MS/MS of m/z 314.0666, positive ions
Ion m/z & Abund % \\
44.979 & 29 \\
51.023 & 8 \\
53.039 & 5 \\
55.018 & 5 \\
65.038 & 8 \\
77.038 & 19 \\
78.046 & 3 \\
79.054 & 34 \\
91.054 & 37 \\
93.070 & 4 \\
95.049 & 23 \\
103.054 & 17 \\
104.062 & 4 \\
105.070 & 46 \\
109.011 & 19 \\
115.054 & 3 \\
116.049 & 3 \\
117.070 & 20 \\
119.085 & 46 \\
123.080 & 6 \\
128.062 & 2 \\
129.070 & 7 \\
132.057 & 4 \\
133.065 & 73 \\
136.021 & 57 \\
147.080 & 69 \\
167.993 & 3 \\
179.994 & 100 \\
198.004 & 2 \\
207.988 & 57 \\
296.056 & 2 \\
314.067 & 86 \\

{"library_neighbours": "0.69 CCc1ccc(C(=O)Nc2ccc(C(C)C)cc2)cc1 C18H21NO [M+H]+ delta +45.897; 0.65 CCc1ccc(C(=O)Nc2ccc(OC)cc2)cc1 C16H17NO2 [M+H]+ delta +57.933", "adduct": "[M+H]+", "formula": "C17H15NOS2", "fragments": "207.988 C9H6NOS2+; 179.994 C8H6NS2+; 147.080 C10H11O+; 136.021 C7H6NS+; 133.065 C9H9O+", "smiles": "Cc1ccc(C(=O)CSc2nc3ccccc3s2)c(C)c1", "instrument": "Orbitrap ID-X, MSn scans merged into one pseudo-MS2", "collision_energy": "merged NCE 20/30/40/60"}
